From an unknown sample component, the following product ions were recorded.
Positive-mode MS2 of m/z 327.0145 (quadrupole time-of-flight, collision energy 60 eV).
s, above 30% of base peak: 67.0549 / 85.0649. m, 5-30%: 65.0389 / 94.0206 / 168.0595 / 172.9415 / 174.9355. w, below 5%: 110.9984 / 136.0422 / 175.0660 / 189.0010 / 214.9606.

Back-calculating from [M+H]+, 327.0145 - 1.0073 yields a neutral mass of 326.0072 Da.
The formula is C13H12BrFN2O2 (+1.9 ppm, RDBE 8).
The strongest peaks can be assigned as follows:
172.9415 C6H3BrF+, loss of C7H10N2O2
94.0206 C6H3F+, loss of C7H10BrN2O2
85.0649 C5H9O+, loss of C8H4BrFN2O
67.0549 C5H7+, loss of C8H6BrFN2O2
65.0389 C5H5+, loss of C8H8BrFN2O2
The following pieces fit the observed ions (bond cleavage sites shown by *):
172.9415 *c1ccc(Br)c(F)c1
94.0206 *c1ccc(*)c(F)c1
85.0649 *C1CCCCO1
These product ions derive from Fc1cc(-c2noc(C3CCCCO3)n2)ccc1Br, molecular formula C13H12BrFN2O2.
